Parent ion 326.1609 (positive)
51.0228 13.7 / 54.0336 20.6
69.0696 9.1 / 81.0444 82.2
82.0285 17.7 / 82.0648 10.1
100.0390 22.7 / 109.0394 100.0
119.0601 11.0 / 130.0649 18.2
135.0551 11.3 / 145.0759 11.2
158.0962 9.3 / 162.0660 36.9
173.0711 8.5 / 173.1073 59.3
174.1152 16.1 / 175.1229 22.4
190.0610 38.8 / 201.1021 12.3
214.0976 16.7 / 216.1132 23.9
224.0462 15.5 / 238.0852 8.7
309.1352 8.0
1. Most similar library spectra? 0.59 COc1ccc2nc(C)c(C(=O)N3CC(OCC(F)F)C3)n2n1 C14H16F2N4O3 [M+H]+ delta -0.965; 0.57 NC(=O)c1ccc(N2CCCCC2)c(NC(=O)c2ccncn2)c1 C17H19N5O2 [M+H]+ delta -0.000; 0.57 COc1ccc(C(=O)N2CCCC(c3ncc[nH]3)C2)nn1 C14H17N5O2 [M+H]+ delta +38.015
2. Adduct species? [M+H]+
3. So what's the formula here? C17H19N5O2
4. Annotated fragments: 173.1073 C11H13N2+, 109.0394 C5H5N2O+, 81.0444 C4H5N2+
5. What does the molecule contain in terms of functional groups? amide, aniline nitrogen, benzene ring, piperidine
6. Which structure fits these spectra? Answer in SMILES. NC(=O)c1ccc(N2CCCCC2)c(NC(=O)c2ccnnc2)c1
7. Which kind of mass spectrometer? Orbitrap ID-X
8. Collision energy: 60% (normalized)
